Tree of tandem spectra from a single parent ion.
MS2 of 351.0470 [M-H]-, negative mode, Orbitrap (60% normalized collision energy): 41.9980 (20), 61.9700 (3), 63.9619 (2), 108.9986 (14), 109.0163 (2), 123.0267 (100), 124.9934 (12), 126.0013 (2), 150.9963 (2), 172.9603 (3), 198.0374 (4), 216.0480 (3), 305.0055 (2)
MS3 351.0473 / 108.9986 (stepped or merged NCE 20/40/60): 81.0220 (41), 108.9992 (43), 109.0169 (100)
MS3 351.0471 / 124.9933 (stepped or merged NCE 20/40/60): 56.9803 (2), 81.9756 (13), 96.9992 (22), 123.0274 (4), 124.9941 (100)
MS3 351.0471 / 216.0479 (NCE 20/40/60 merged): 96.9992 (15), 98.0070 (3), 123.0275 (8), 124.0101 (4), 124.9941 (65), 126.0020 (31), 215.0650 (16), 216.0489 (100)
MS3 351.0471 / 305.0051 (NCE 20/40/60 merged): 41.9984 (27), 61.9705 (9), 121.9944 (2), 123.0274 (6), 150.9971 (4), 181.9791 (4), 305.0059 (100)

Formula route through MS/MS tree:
C15H15N2O4S2-, minus C10H12NO4S gives C5H3NS-
C15H15N2O4S2-, minus C10H12NO3S gives C5H3NOS-
C15H15N2O4S2-, minus C2H6O gives C13H9N2O3S2-
- What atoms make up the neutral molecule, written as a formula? C15H16N2O4S2
- SMILES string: CCOC(=O)NS(=O)(=O)c1cnccc1Sc1cccc(C)c1
